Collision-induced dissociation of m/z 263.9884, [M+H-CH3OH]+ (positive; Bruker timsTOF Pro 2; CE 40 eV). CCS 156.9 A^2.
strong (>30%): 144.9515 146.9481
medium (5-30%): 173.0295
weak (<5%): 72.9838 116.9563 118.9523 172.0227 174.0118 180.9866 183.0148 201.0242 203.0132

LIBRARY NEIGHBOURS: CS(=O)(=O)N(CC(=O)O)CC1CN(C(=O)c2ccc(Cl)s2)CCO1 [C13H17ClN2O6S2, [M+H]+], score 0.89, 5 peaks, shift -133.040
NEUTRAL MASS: 295.0070
FORMULA: C13H10ClNO3S
FRAGMENTS: 201.0242 C11H7NOS+, 173.0295 C10H7NS+, 144.9515 C5H2ClOS+
RDBE: 9
SMILES: COC(=O)c1cccc(NC(=O)c2ccc(Cl)s2)c1
